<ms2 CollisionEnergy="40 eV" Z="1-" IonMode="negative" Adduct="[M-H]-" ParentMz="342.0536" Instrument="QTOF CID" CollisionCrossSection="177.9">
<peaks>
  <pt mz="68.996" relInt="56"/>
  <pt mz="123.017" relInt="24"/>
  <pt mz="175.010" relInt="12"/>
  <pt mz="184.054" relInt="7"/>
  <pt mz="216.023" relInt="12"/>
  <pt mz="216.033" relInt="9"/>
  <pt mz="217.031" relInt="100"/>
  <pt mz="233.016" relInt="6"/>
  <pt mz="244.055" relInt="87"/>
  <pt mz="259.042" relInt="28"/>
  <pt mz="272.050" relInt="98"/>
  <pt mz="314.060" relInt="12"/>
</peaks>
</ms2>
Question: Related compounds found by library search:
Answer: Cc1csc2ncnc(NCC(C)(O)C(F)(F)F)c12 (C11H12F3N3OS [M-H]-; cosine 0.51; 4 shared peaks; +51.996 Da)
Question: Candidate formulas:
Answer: C14H12F3N3O2S (+1.9 ppm), C17H6FN7O (-2.7 ppm), C8H13Cl2F2N9 (-8.8 ppm), C18H15Cl2N3 (-10.0 ppm); 102 CHNOPSFCl formulas within 10 ppm
Question: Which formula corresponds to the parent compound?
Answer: C14H12F3N3O2S
Question: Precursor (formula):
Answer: C14H11F3N3O2S-
Question: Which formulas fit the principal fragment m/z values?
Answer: 272.050 C13H10N3O2S-, 244.055 C12H10N3OS-, 68.996 CF3-
Question: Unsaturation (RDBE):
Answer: 9
Question: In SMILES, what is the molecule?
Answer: Cc1sc(NCC(F)(F)F)nc1-c1ccc2c(c1)NC(=O)CO2
Question: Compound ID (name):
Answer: 6-{5-methyl-2-[(2,2,2-trifluoroethyl)amino]-1,3-thiazol-4-yl}-3,4-dihydro-2H-1,4-benzoxazin-3-one
